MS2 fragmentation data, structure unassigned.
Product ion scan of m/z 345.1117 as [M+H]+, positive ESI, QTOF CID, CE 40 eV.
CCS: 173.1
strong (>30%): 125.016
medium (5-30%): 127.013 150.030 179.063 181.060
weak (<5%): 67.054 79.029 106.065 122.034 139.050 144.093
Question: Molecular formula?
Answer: C17H17ClN4O2
Question: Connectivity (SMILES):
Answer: NC(=O)c1nccnc1C(=O)NC1CCCC1c1ccc(Cl)cc1
Question: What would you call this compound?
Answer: N2-[2-(4-chlorophenyl)cyclopentyl]pyrazine-2,3-dicarboxamide
